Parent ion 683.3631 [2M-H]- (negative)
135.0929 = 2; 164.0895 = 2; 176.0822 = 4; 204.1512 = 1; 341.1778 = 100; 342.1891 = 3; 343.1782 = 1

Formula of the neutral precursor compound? C19H23FN4O
Structure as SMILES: C1CCC(c2cccc(F)c2)N1C(=O)Nc1cnc(C(C)(C)C)nc1
Which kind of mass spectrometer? Bruker timsTOF Pro 2
Collision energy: stepped 20/40/60 eV
Collision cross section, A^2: 263.0
